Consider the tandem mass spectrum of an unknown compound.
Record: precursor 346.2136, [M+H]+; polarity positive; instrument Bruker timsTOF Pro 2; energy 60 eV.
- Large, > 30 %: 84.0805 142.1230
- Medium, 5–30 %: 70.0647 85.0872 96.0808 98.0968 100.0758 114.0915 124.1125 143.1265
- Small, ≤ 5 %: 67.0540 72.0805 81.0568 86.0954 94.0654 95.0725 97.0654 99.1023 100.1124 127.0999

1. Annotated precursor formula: C19H28N3O3+
2. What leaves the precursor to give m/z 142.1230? C11H12N2O2
3. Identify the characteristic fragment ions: 100.0758 = methylene-morpholinium, 70.0647 = pyrrolinium (proline/pyrrolidine immonium)
4. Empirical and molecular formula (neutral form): C19H27N3O3
5. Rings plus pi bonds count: 8
6. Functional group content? amide; lactam; tertiary amine; benzene ring; morpholine
7. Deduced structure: CC1CN(C(C)C(=O)Nc2ccccc2N2CCCC2=O)CC(C)O1
